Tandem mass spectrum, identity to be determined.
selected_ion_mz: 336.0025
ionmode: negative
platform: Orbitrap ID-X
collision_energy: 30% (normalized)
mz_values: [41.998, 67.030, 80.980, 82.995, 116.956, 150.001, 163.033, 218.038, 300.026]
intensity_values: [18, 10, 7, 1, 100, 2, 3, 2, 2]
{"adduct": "[M-H]-", "fragments": "116.956 C4H2ClS-, 80.980 C4HS-, 67.030 C3H3N2-, 41.998 CNO-", "formula": "C14H12ClN3OS2", "smiles": "O=C(NCC(c1cccs1)n1cccn1)c1ccc(Cl)s1"}
